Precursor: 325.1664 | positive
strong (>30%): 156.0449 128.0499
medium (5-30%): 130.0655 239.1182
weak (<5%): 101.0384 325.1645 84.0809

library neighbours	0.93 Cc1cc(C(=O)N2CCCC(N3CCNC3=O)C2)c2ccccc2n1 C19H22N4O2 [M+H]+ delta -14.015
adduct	[M+H]+
formula	C18H20N4O2
fragments	156.0449 C10H6NO+, 130.0655 C9H8N+, 128.0499 C9H6N+
smiles	O=C(c1ccnc2ccccc12)N1CCCC(N2CCNC2=O)C1
instrument	Bruker timsTOF Pro 2
collision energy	40 eV
ccs	173.4
